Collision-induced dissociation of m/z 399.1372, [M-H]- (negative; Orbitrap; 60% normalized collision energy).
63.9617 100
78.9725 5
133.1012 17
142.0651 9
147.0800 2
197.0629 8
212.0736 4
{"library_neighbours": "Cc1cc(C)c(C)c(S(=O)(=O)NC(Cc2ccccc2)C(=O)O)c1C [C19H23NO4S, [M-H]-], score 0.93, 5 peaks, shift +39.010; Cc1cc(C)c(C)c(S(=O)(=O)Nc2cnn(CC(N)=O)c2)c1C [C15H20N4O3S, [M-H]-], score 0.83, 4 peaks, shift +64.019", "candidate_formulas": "C21H24N2O4S (-3.0 ppm), C19H18F2N6O2 (-3.6 ppm), C17H20N8O2S (+3.7 ppm); 78 CHNOPSFCl formulas within 5 ppm", "formula": "C21H24N2O4S", "fragments": "197.0629 C10H13O2S-; 142.0651 C10H8N-; 133.1012 C10H13-; 78.9725 HNO2S-; 63.9617 O2S-", "class": "Benzenoids > Benzene and substituted derivatives > Benzenesulfonamides", "smiles": "Cc1cc(C)c(C)c(S(=O)(=O)NC(Cc2c[nH]c3ccccc23)C(=O)O)c1C", "name": "N-[(2,3,5,6-tetramethylphenyl)sulfonyl]tryptophan"}
